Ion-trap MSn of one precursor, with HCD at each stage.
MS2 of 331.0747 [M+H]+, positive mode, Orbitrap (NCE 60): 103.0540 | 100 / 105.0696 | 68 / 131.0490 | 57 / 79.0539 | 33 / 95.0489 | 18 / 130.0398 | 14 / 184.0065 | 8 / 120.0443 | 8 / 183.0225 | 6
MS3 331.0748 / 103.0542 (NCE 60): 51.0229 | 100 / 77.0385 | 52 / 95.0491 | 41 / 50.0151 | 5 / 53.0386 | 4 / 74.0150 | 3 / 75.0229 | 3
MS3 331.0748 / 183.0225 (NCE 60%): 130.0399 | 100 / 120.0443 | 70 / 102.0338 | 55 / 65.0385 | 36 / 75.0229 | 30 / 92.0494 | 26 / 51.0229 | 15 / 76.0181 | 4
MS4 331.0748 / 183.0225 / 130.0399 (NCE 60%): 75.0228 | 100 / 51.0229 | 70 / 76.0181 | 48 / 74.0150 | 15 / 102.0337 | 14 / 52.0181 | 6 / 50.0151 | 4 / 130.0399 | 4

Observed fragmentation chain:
C16H15N2O4S+, minus C8H8N2O4S gives C8H7+
C16H15N2O4S+, minus C9H8O2 gives C7H7N2O2S+
Which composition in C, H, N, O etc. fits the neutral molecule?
C16H14N2O4S
SMILES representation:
N#Cc1ccccc1S(=O)(=O)NCCc1cccc(C(=O)O)c1
